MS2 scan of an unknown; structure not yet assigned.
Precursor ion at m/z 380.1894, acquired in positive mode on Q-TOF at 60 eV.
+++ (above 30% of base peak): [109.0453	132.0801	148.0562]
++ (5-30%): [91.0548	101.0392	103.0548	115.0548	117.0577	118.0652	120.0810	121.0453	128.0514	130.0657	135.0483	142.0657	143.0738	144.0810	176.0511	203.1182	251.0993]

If [M+H]+ is correct, the neutral compound is 380.1894 - 1.0073 = 379.1821 Da.
Taking C21H22FN5O from the 61 candidates at 10 ppm (+3.4 ppm error, RDBE 13).
Assign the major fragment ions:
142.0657 C10H8N+, loss of C11H15FN4O
132.0801 C9H10N+, loss of C12H13FN4O
130.0657 C9H8N+, loss of C12H15FN4O
120.0810 C8H10N+, loss of C13H13FN4O
109.0453 C7H6F+, loss of C14H17N5O; fluorobenzyl
Observed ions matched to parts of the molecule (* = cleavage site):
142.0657 *CN1CCc2c(*)cccc2C1
132.0801 *c1cccc2c1CCN(*)C2
130.0657 *c1cccc2c1CCN(*)C2
109.0453 *c1ccc(F)cc1C
Identified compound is N-(2-ethyl-1,2,3,4-tetrahydroisoquinolin-5-yl)-1-(4-fluoro-2-methylphenyl)-1H-1,2,3-triazole-4-carboxamide; C21H22FN5O; CCN1CCc2c(cccc2NC(=O)c2cn(-c3ccc(F)cc3C)nn2)C1
